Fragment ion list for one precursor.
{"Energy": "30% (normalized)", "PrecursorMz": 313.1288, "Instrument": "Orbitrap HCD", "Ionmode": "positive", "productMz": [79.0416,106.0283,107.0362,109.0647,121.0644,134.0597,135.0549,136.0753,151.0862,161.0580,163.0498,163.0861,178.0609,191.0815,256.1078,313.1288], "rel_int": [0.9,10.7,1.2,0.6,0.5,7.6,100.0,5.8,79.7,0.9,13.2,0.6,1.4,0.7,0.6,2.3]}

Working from [M+H]+: M = 313.1288 - 1.0073 = 312.1215 Da.
Candidate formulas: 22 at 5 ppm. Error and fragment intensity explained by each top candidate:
C10H17N8O2P +1.0 ppm, 100%
C16H16N4O3 -2.3 ppm, 100%
C9H13FN10O2 +2.6 ppm, 100%
Tie-break: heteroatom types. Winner C16H16N4O3 (-2.3 ppm, RDBE 11); runner-up C10H17N8O2P needs more element kinds.
Main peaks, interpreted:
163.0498 C8H7N2O2+, loss of C8H10N2O
151.0862 C8H11N2O+, loss of C8H6N2O2
136.0753 C8H10NO+, loss of C8H7N3O2
135.0549 C7H7N2O+, loss of C9H10N2O2
134.0597 C8H8NO+, loss of C8H9N3O2
106.0283 C6H4NO+, loss of C10H13N3O2
Conclusion: N-{2-[2-(4-methoxybenzylidene)hydrazino]-2-oxoethyl}isonicotinamide, C16H16N4O3, COc1ccc(C=NNC(=O)CNC(=O)c2ccncc2)cc1.
